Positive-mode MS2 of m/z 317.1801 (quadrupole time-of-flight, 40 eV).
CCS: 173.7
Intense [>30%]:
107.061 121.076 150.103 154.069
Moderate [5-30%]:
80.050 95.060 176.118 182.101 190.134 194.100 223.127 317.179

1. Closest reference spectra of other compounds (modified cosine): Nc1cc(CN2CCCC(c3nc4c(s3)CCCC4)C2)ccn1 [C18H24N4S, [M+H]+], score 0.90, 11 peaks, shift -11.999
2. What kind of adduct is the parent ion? [M+H]+
3. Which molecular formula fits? C17H24N4S
4. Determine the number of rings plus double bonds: 8
5. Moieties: tertiary amine, pyridine, piperidine, thiazole
6. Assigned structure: CC(C)c1csc(C2CCCN(Cc3ccnc(N)c3)C2)n1
